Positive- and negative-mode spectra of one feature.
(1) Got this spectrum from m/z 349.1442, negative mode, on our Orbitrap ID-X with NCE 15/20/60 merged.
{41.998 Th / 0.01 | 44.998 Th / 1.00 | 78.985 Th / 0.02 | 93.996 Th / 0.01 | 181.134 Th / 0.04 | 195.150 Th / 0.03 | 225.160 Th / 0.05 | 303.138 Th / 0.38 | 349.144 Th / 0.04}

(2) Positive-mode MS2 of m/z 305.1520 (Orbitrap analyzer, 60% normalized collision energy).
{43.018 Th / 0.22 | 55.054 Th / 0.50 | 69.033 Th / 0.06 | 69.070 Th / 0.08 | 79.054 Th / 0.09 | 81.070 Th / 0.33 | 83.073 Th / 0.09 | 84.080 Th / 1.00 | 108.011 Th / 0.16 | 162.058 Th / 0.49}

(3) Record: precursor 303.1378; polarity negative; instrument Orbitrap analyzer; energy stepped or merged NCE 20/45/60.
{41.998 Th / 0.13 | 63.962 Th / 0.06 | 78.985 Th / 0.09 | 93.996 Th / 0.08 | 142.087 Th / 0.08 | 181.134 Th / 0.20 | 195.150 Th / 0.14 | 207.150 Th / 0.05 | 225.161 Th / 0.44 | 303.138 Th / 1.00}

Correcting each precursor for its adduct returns 304.1460 from 349.1442 as [M+HCOO]-, 304.1447 from 305.1520 as [M+H]+, 304.1451 from 303.1378 as [M-H]-.
What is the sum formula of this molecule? C13H24N2O4S. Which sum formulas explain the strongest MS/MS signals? from the [M-H]- precursor, 225.161 C12H21N2O2-; 195.150 C11H19N2O-; 181.134 C10H17N2O-; 78.985 CH3O2S-; 41.998 CNO-. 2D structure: CC1CC(C(=O)NC2CCCN(S(C)(=O)=O)C2)CCO1.
